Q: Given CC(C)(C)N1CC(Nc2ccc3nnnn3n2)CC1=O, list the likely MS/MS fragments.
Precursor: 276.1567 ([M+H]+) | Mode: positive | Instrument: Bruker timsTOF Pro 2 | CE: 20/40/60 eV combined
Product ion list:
'79.0293','3' <C4H3N2+>
'81.0452','3' <C4H5N2+>
'84.0447','100' <C4H6NO+>
'109.0511','4'
'137.0578','15' <C4H5N6+>
'140.1076','52' <C8H14NO+>
